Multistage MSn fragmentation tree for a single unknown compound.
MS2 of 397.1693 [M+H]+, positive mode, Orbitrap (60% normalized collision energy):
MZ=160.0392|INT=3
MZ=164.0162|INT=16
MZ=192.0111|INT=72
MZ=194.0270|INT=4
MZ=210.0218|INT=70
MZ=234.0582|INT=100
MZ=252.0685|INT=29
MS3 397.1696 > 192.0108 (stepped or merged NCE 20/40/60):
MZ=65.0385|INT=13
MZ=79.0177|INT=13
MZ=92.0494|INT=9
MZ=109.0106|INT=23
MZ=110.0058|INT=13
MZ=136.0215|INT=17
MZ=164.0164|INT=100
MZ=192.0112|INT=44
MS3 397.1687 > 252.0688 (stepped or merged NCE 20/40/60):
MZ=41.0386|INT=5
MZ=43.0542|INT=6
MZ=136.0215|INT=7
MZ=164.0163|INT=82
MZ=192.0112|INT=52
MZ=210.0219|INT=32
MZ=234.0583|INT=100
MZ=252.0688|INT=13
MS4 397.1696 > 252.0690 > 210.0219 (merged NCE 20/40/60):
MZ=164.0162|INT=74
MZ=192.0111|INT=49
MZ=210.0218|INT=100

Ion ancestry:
C21H25N4O2S+ -(C12H19N3)-> C9H6NO2S+
Provide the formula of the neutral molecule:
C21H24N4O2S
Exam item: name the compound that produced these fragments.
2-METHYL-5-PROPYL-3-[4-(PYRIDIN-2-YL)PIPERAZINE-1-CARBONYL]-4H,5H-THIENO[3,2-C]PYRIDIN-4-ONE
Report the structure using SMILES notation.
CCCn1ccc2sc(C)c(C(=O)N3CCN(c4ccccn4)CC3)c2c1=O
